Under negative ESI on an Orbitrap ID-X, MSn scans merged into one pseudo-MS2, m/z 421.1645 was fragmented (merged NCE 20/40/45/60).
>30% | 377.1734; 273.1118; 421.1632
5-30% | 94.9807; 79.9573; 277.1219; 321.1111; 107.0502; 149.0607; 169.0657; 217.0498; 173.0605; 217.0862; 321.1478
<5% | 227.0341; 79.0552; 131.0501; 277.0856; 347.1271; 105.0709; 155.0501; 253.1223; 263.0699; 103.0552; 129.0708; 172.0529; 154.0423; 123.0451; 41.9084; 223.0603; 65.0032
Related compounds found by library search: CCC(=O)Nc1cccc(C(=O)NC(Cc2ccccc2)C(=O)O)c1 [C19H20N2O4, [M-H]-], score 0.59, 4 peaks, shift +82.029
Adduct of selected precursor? [M-H]-
Candidate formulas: C18H29ClF2N4OS (-0.2 ppm), C15H27ClF4N4O3 (+2.4 ppm), C25H26O6 (-2.8 ppm), C18H31O9P (+2.9 ppm), C23H25F3O4 (+3.0 ppm); 87 CHNOPSFCl formulas within 5 ppm
MolecularFormula: C25H26O6
Can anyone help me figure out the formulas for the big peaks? 377.1734 C24H25O4-; 277.1219 C19H17O2-; 273.1118 C16H17O4-
What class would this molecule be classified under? 1-benzopyrans
What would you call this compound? 3-[(7S,8S)-5-hydroxy-2,2,7,8-tetramethyl-6-oxo-7,8-dihydropyrano[3,2-g]chromen-10-yl]-3-phenylpropanoic acid
Proposed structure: CC1Oc2c(c(O)c3c(c2C(CC(=O)O)c2ccccc2)OC(C)(C)C=C3)C(=O)C1C
Biological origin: Calophyllum polyanthum, Calophyllum membranaceum and others
